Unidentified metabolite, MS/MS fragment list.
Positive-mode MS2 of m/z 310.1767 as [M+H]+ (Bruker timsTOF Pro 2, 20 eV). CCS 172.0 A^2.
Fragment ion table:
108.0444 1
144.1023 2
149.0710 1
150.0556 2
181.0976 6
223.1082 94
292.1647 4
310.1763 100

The [M+H]+ assignment implies a neutral mass of 310.1767 - 1.0073 = 309.1694 Da.
Neutral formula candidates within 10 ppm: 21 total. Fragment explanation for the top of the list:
C15H23N3O4 +1.8 ppm, 100%
C13H28NO5P -3.5 ppm, 92%
C14H26F2NO2P +8.1 ppm, 96%
Fragment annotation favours C15H23N3O4, with a +1.8 ppm error and RDBE of 6.
Top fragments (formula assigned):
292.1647 C15H22N3O3+, loss of water (H2O)
223.1082 C11H15N2O3+, loss of morpholine (C4H9NO)
181.0976 C9H13N2O2+, loss of C6H11NO2
Matched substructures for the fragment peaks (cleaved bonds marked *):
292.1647 *CC(CN1CCOCC1)NC(=O)c1c(C2CC2)noc1C
223.1082 *CC(CO)NC(=O)c1c(C2CC2)noc1C
181.0976 *C(*)NC(=O)c1c(C2CC2)noc1C
In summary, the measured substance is Cc1onc(C2CC2)c1C(=O)NC(CO)CN1CCOCC1, of composition C15H23N3O4.
